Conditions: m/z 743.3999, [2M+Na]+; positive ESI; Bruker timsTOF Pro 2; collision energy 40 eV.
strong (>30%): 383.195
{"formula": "C20H28N2O4", "fragments": "383.195 C20H28N2NaO4+"}
